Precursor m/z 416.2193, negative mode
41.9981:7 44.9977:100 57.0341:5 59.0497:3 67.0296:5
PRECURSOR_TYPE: [M+HCOO]-
Exact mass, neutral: 371.2209
Suggest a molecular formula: C21H29N3O3
Annotated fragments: 67.0296 C3H3N2-; 57.0341 C3H5O-; 41.9981 CNO-
Do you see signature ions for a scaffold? 41.9981 = cyanate
Q: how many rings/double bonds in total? 9
Structure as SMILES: C(C(=O)NC1CC(Cn2cccn2)CC1O)c1ccccc1COC(C)C
Instrument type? Orbitrap ID-X
CE: 60% (normalized)
